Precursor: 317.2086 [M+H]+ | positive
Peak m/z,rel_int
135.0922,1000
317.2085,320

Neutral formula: C16H24N6O
Which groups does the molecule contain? tertiary amine, pyridine, morpholine
Molecular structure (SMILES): CCn1cnnc1C1CN(Cc2cnccc2N(C)C)CCO1
Exam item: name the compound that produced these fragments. 3-{[2-(4-ethyl-4H-1,2,4-triazol-3-yl)morpholin-4-yl]methyl}-N,N-dimethylpyridin-4-amine
MS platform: Bruker timsTOF Pro 2
Collision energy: 20 eV
Collision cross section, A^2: 171.3
